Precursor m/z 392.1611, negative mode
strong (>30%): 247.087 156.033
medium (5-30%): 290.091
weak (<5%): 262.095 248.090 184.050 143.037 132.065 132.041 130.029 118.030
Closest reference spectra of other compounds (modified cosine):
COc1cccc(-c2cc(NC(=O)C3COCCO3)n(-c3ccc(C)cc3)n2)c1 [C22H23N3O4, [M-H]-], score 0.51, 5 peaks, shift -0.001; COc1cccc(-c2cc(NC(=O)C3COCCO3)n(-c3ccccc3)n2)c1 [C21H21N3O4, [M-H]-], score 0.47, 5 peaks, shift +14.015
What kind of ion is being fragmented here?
[M-H]-
Give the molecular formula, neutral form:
C22H23N3O4
Which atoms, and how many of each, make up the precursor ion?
C22H22N3O4-
Annotate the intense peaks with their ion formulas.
290.091 C17H12N3O2-; 247.087 C16H11N2O-
m/z 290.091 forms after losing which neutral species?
C5H10O2
Inferred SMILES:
C1COC(C(=O)Nc2cc(-c3ccc(OC)cc3)nn2-c2cccc(C)c2)CO1
Which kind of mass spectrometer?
Bruker timsTOF Pro 2
CE:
60 eV
CCS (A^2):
205.7
